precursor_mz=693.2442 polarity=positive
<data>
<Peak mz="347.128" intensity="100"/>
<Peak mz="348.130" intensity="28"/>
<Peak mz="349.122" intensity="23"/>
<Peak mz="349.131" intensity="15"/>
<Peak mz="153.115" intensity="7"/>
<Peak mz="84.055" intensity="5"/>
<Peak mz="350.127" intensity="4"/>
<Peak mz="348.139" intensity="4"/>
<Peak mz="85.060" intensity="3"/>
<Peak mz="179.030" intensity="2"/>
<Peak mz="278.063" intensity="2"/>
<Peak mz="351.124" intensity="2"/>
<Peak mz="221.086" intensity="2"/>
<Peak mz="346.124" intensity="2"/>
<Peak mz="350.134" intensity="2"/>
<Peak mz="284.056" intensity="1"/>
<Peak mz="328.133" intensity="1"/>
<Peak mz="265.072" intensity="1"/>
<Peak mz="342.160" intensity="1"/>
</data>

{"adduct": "[2M+H]+", "formula": "C17H19ClN4O2", "precursor_ion": "C34H39Cl2N8O4+", "groups": "amide, benzene ring, pyrrolidine, aryl chloride", "smiles": "Cn1cnnc1C1CCCN1C(=O)C1COc2ccc(Cl)cc2C1", "instrument": "Bruker timsTOF Pro 2", "collision_energy": "40 eV", "ccs": "246.9"}
